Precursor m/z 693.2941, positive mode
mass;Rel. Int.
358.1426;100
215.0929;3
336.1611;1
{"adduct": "[2M+Na]+", "formula": "C21H21NO3", "instrument": "Bruker timsTOF Pro 2", "collision_energy": "stepped 20/40/60 eV", "ccs": "257.3"}
